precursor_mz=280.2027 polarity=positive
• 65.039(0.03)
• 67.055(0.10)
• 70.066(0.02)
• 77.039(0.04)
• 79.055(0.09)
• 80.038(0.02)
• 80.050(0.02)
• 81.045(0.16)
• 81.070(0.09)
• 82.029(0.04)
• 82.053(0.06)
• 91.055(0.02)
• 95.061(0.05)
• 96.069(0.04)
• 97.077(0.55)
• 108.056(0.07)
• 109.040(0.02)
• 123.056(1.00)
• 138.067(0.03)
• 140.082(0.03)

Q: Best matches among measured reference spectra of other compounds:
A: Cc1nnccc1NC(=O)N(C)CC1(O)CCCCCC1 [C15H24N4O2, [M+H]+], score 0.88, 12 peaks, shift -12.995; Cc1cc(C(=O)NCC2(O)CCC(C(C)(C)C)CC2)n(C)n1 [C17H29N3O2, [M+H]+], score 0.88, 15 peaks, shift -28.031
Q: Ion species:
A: [M+H]+
Q: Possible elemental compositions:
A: C12H26FN3O3 (-1.4 ppm), C15H25N3O2 (+2.7 ppm), C13H30NO3P (-3.2 ppm), C14H30ClNO2 (-3.9 ppm), C12H29N3O2S (-9.4 ppm); 8 CHNOPSFCl formulas within 10 ppm
Q: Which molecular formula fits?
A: C15H25N3O2
Q: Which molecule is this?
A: N-{[1-(2-methoxyethyl)cyclopentyl]methyl}-1,3-dimethyl-1H-pyrazole-5-carboxamide
Q: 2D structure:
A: COCCC1(CNC(=O)c2cc(C)nn2C)CCCC1
Q: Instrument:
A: Bruker timsTOF Pro 2
Q: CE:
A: 60 eV
Q: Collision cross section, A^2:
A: 171.3
